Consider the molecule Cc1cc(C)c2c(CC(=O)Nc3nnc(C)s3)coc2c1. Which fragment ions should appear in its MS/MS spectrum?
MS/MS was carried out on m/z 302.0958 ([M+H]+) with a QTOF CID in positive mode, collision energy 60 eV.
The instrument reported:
  159.0813 | 100
  116.0623 | 98
  91.0548 | 87
  115.0545 | 76
  142.0071 | 39
  99.0015 | 34
  116.0277 | 27
  129.0704 | 24
  131.0861 | 24
  100.9809 | 18
  69.0088 | 14
  144.0573 | 13
  128.0625 | 11
  75.0017 | 9
  85.9695 | 5
  74.0067 | 5
  105.0703 | 4
  103.0554 | 4
  141.0696 | 4
  127.0556 | 3
Collision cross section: 168.9
